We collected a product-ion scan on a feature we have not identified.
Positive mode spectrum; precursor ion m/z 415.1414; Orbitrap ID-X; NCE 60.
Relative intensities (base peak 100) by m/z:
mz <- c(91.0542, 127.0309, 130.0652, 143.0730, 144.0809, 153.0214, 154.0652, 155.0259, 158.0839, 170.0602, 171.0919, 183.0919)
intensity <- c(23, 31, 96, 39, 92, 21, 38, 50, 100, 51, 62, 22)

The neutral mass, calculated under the [M+H]+ assumption, is 415.1414 - 1.0073 = 414.1341 Da.
Taking C22H23ClN2O4 from the 93 candidates at 5 ppm (-1.2 ppm error, RDBE 12).
With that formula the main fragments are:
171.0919 C11H11N2+, loss of C11H13ClO4
170.0602 C11H8NO+, loss of C11H16ClNO3
158.0839 C10H10N2+, loss of C12H14ClO4
155.0259 C8H8ClO+, loss of C14H16N2O3
144.0809 C10H10N+, loss of C12H14ClNO4
143.0730 C10H9N+, loss of C12H15ClNO4
130.0652 C9H8N+, loss of C13H16ClNO4; indolylmethyl (quinolinium)
Substructure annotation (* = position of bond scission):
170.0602 *C(=O)C(*)Cc1c[nH]c2ccccc12
158.0839 *NC(*)Cc1c[nH]c2ccccc12
155.0259 *COc1ccc(Cl)c(C)c1
144.0809 *C(*)Cc1c[nH]c2ccccc12
We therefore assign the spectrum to O(CC(=O)NC(Cc1c[nH]c2ccccc12)C(=O)OCC)c1ccc(Cl)c(C)c1, a compound of formula C22H23ClN2O4.
